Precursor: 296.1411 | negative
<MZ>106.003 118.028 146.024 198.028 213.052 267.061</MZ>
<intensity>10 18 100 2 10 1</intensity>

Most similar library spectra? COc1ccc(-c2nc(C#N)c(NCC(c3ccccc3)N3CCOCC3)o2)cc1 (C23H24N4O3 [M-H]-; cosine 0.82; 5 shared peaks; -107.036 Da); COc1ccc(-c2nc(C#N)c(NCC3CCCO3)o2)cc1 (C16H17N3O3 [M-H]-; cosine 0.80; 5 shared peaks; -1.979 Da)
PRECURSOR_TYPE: [M-H]-
MolecularFormula: C17H19N3O2
Compute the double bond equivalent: 10
Functional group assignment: methoxy; nitrile; benzene ring
Which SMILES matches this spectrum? COc1ccc(-c2nc(C#N)c(NC3CCCCC3)o2)cc1
Which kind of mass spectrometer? Bruker timsTOF Pro 2
Energy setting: 60 eV
CCS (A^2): 180.1
